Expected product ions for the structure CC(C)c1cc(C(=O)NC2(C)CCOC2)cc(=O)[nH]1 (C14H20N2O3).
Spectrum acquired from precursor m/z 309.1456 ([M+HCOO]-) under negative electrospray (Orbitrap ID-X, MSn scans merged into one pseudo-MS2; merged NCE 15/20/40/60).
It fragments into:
strong (>30%): 136.077 [C8H10NO-] 263.140 [C14H19N2O3-]
medium (5-30%): 41.998 [CNO-] 94.030 [C5H4NO-] 108.082 [C7H10N-]
weak (<5%): 44.998 107.038 108.046 [C6H6NO-] 179.083 [C9H11N2O2-]
